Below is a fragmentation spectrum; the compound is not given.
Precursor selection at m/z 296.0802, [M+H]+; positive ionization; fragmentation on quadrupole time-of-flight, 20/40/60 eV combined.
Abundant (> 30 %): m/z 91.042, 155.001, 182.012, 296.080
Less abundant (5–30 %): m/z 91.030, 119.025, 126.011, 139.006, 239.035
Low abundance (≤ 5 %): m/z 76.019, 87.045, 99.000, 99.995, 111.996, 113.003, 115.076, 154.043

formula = C13H14ClN3O3
smiles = C1(OCC)(c2nnc(-c3ccncc3Cl)o2)CCOC1
